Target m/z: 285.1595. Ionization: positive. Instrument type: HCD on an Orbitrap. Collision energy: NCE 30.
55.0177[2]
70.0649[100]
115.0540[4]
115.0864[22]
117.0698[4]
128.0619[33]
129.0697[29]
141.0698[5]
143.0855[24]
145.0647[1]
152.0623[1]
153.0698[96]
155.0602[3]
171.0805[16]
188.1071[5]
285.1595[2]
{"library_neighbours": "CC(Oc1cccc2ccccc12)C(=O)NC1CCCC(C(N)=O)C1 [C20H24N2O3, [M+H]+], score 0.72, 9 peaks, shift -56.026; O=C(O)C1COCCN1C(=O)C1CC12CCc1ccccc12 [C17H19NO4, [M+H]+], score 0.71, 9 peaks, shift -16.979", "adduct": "[M+H]+", "neutral_mass": "284.1525", "candidate_formulas": "C17H20N2O2 (-0.9 ppm), C14H24ClF3 (+1.3 ppm), C12H20F4N2O (+3.7 ppm); 13 CHNOPSFCl formulas within 5 ppm", "formula": "C17H20N2O2", "rdbe": "9", "smiles": "C1(OCC#C)Cc2ccccc2C1NC(=O)C1CCCN1"}
